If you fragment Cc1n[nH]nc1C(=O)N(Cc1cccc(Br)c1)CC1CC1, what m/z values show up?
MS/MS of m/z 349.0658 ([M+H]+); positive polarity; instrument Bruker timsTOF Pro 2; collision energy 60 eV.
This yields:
# above 30% of base peak
168.9651 [C7H6Br+] 90.0471 [C7H6+] 89.0392 [C7H5+]
# 5-30%
130.0657
# below 5%
129.0698 128.0630 110.0354 [C4H4N3O+]
Collision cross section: 172.9
